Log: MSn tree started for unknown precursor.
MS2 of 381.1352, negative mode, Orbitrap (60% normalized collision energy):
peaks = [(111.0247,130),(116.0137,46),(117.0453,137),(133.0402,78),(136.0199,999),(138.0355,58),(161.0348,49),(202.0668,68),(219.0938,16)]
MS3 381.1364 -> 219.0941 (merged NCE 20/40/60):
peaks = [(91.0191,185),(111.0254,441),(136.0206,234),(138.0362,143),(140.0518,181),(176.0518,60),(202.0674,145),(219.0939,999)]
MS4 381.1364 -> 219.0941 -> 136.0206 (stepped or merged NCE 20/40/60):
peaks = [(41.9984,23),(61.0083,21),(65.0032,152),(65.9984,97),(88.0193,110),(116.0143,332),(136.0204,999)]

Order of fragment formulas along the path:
C20H18FN4O3- -(C8H6N2O2)-> C12H12FN2O- -(C5H9N)-> C7H3FNO-
{"adduct": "[M-H]-", "formula": "C20H19FN4O3", "smiles": "O=C(NCC(=O)N1CCC(c2noc3cc(F)ccc23)CC1)c1cccnc1"}
